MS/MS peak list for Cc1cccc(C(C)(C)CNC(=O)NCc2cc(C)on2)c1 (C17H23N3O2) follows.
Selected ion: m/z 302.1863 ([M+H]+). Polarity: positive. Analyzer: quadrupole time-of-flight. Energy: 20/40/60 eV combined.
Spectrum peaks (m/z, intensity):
- intense [>30%]: 113.071
- moderate [5-30%]: 84.044, 96.045, 105.070
- faint [<5%]: 103.055, 139.052
